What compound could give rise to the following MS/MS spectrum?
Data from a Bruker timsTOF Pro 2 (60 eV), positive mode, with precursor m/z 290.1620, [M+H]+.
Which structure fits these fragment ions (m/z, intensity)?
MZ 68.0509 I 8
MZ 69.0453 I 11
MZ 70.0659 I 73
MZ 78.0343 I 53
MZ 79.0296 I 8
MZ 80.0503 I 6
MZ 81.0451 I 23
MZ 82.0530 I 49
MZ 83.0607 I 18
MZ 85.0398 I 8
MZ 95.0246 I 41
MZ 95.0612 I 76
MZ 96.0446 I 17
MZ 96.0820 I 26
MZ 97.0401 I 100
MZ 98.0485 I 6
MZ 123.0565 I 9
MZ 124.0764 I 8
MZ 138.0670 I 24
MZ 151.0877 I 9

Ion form [M+H]+; neutral M computed as 290.1620 - 1.0073 = 289.1547.
formula_candidates=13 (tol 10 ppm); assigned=C14H19N5O2; error=+2.9 ppm; rdbe=8
Top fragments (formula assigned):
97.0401 C4H5N2O+, loss of C10H15N3O
95.0612 C5H7N2+, loss of C9H13N3O2
82.0530 C4H6N2+, loss of C10H14N3O2
78.0343 C5H4N+, loss of C9H16N4O2
70.0659 C4H8N+, loss of C10H12N4O2; pyrrolinium (proline/pyrrolidine immonium)
Verdict: CCc1nc(C2CCCN2C(=O)CCn2ccnc2)no1 (formula C14H19N5O2).
